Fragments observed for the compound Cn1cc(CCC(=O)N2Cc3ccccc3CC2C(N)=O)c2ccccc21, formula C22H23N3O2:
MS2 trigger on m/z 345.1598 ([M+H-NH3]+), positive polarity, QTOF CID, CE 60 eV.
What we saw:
77.0390=45 <C6H5+>; 103.0546=62 <C8H7+>; 115.0549=51 <C9H7+>; 117.0706=27 <C9H9+>; 127.0544=31 <C10H7+>; 128.0500=79 <C9H6N+>; 130.0653=44 <C9H8N+>; 132.0811=50 <C9H10N+>; 143.0732=142 <C10H9N+>; 144.0811=999 <C10H10N+>
Ion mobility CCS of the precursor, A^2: 178.6
